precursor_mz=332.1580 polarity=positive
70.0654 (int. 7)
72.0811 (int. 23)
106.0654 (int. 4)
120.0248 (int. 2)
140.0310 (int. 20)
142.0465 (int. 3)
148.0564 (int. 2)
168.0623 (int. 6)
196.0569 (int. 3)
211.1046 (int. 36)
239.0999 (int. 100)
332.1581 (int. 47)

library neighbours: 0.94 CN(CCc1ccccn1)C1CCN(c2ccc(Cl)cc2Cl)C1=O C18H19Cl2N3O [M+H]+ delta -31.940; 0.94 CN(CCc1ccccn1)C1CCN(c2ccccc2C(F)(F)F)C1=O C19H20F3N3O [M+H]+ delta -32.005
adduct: [M+H]+
formula: C18H19F2N3O
smiles: C(CN(C)C1CCN(c2c(F)cccc2F)C1=O)c1ccccn1
instrument: Bruker timsTOF Pro 2
collision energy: stepped 20/40/60 eV
ccs: 172.8
